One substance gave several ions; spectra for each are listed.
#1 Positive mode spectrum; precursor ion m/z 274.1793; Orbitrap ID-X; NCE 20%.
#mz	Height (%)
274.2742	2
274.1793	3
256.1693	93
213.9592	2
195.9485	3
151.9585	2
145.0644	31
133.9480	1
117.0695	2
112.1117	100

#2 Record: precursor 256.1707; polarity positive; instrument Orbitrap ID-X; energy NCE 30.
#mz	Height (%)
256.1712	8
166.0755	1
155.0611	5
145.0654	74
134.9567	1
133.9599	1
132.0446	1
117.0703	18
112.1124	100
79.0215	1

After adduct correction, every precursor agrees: 273.1720 from 274.1793 as [M+H]+, 273.1740 from 256.1707 as [M+H-H2O]+.
FORMULA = C17H23NO2
FRAGMENTS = from the [M+H]+ precursor, 256.1693 C17H22NO+; 145.0644 C10H9O+; 112.1117 C7H14N+
SMILES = C(C)(C)(O)C1CCCN1C(=O)C1CC1c1ccccc1
